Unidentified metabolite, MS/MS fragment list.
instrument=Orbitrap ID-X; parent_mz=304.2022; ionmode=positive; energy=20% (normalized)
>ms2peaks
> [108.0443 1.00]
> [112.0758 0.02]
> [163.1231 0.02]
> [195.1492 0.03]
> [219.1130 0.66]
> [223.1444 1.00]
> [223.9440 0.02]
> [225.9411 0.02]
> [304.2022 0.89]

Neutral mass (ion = [M+H]+): 304.2022 - 1.0073 = 303.1949 Da.
Tolerance 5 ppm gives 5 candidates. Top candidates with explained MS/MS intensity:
C17H25N3O2 +0.8 ppm, 99%
C10H25N9S -1.4 ppm, 1%
C14H26FN3O3 -3.0 ppm, 2%
C12H26ClN7 +3.6 ppm, 0%
C15H30NO3P -4.6 ppm, 1%
Best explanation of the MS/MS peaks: C17H25N3O2 (+0.8 ppm, RDBE 7).
Fragments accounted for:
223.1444 C12H19N2O2+, loss of C5H7N
219.1130 C12H15N2O2+, loss of piperidine (C5H11N)
108.0443 C6H6NO+, loss of C11H20N2O
Possible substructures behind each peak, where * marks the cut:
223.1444 *C(=O)N1CCC(C(=O)N2CCCCC2)CC1
219.1130 *C(=O)C1CCN(C(=O)c2cccn2C)CC1
108.0443 *C(=O)c1cccn1C
Our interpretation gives 1-(1-methyl-1H-pyrrole-2-carbonyl)-4-(piperidine-1-carbonyl)piperidine (C17H25N3O2): Cn1cccc1C(=O)N1CCC(C(=O)N2CCCCC2)CC1
